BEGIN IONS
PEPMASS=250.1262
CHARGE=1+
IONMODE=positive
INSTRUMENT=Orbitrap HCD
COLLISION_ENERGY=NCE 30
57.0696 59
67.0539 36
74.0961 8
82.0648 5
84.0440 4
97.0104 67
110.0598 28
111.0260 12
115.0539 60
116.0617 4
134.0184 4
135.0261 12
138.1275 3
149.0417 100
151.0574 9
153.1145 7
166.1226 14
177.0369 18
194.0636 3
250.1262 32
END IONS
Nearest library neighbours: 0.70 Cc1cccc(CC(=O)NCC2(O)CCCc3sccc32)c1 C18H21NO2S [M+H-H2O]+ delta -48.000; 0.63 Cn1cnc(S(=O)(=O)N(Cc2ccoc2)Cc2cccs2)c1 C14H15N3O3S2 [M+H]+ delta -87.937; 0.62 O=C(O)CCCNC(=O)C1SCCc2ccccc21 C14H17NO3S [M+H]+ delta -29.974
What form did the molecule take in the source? [M+H]+
Molecular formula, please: C14H19NOS
Fragment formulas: 149.0417 C9H9S+; 97.0104 C5H5S+; 57.0696 C4H9+
Class-specific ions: 57.0696 = butyl cation
Name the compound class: Lipids and lipid-like molecules > Fatty Acyls > Fatty amides
Assigned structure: CC(C)CNC(=O)C=CC=CCc1cccs1
Most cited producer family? Asteraceae
